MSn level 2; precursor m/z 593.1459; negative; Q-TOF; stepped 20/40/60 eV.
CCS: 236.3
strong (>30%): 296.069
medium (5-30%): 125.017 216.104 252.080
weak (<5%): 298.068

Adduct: [2M-H]-
Formula: C14H16ClNO4
Smiles: c1(C)cc(C(=O)NC2(C(=O)O)CCOCC2)ccc1Cl
